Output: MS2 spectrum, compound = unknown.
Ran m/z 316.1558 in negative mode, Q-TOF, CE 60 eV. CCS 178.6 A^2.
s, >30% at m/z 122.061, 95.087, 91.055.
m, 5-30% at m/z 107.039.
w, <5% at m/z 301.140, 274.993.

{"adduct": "[M-H]-", "neutral_mass": "317.1627", "precursor_ion": "C18H22NO4-", "fragments": "122.061 C7H8NO-; 95.087 C7H11-; 91.055 C7H7-", "formula": "C18H23NO4", "rdbe": "8", "groups": "carboxylic acid; amide; benzene ring", "smiles": "O=C(O)c1ccc(CCNC(=O)C2CC2C2CCOCC2)cc1"}
